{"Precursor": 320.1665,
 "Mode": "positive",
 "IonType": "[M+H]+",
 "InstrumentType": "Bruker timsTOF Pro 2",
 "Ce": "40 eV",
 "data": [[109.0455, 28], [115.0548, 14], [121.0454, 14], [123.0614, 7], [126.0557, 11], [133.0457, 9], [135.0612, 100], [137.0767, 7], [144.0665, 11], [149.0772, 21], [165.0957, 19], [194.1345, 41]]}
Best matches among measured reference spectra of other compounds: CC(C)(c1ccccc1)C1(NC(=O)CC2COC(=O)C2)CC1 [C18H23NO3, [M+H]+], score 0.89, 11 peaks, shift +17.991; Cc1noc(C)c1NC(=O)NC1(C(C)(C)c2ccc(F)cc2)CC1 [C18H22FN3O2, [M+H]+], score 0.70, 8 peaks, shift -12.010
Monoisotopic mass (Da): 319.1584
What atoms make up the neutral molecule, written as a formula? C18H22FNO3
Write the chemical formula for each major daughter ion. 194.1345 C12H17FN+; 165.0957 C10H12FN+; 149.0772 C10H10F+; 144.0665 C6H10NO3+; 135.0612 C9H8F+; 123.0614 C8H8F+; 121.0454 C8H6F+; 109.0455 C7H6F+
How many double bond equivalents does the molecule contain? 8
Candidate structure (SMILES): CC(C)(c1ccc(F)cc1)C1(NC(=O)CC2COC(=O)C2)CC1
